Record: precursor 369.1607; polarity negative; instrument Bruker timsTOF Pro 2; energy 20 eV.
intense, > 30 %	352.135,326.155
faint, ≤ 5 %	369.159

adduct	[M-H]-
formula	C16H26N4O4S
precursor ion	C16H25N4O4S-
smiles	CCCC(NC(N)=O)C(=O)NCc1cccc(S(=O)(=O)NC(C)C)c1
